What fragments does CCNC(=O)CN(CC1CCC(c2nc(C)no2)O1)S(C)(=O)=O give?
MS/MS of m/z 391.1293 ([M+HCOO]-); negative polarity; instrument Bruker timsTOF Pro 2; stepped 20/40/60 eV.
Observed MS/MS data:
high (>30%): 78.9859
mid (5-30%): 179.0481,261.0937,345.1219
low (<5%): 262.0917
Ion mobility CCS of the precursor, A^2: 189.7
